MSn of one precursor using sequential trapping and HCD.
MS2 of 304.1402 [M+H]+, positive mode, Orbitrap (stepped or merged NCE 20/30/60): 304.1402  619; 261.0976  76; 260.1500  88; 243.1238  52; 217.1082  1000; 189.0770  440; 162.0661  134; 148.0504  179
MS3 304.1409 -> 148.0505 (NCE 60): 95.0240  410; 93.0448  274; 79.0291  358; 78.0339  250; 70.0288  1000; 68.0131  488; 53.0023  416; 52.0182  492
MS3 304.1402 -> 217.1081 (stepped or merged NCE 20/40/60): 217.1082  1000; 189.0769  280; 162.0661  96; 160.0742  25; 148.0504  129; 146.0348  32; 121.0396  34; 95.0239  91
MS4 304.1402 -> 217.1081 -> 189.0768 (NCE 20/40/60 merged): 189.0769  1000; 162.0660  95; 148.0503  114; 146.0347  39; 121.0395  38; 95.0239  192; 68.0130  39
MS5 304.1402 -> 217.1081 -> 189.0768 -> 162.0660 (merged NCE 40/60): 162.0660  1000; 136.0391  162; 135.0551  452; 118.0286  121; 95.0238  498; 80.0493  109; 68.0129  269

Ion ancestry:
C14H18N5O3+ -(C7H12N2O2)-> C7H6N3O+
C14H18N5O3+ -(C3H5NO2)-> C11H13N4O+ -(C2H4)-> C9H9N4O+ -(CHN)-> C8H8N3O+
{"formula": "C14H17N5O3", "class": "Piperazines", "name": "pipemidic acid", "smiles": "CCn1cc(C(=O)O)c(=O)c2cnc(N3CCNCC3)nc21"}
